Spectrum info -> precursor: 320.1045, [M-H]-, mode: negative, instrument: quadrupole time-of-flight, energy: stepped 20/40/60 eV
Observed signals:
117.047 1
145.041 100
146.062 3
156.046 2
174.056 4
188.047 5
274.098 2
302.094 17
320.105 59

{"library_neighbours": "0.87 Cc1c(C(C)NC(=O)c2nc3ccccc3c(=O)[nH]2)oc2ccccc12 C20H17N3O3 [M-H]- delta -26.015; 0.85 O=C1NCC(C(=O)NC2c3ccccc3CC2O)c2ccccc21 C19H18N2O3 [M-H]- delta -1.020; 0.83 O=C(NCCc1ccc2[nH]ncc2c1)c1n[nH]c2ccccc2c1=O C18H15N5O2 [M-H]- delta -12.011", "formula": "C18H15N3O3", "smiles": "O=C(NC1c2ccccc2CC1O)c1nc2ccccc2c(=O)[nH]1"}
